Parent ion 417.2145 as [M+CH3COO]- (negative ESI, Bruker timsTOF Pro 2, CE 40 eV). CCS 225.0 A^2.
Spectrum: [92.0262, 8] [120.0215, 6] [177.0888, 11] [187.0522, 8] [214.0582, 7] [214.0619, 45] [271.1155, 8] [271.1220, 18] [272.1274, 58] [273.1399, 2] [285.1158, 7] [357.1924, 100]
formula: C19H26N4O3
groups: amide, tertiary amine, benzene ring, pyrazole
name: N-{1-[2-(dimethylamino)ethyl]-1H-pyrazol-4-yl}-4-[(oxolan-2-yl)methoxy]benzamide
smiles: C1CCOC1COc1ccc(C(=O)Nc2cnn(CCN(C)C)c2)cc1
